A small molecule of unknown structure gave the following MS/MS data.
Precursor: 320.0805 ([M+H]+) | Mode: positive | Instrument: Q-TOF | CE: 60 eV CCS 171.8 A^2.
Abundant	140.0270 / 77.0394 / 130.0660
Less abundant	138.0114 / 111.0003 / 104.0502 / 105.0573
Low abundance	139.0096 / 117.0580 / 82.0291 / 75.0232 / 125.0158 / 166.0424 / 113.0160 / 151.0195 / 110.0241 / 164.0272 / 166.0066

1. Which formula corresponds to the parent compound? C15H14ClN3O3
2. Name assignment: N-[1-(2-chlorophenyl)-2-oxopyrrolidin-3-yl]-3-methyl-1,2-oxazole-5-carboxamide
3. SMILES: Cc1cc(C(=O)NC2CCN(c3ccccc3Cl)C2=O)on1
